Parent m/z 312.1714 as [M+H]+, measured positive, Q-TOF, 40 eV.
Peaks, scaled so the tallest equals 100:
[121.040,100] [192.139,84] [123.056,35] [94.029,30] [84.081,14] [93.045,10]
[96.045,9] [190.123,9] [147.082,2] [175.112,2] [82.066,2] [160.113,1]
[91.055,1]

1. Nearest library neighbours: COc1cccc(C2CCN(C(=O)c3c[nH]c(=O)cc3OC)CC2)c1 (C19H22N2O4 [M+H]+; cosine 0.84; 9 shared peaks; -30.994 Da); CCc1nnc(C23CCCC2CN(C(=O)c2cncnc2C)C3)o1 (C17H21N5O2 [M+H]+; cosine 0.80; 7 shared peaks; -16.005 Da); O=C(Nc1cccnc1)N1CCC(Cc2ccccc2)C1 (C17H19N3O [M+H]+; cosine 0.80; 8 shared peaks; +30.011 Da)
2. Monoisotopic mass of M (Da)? 311.1634
3. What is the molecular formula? C18H21N3O2
4. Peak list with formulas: 192.139 C12H18NO+; 190.123 C12H16NO+; 123.056 C6H7N2O+; 121.040 C6H5N2O+; 96.045 C5H6NO+; 93.045 C5H5N2+; 84.081 C5H10N+
5. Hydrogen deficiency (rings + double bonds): 10
6. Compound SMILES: COc1cccc(C2CCN(C(=O)c3cncnc3C)CC2)c1
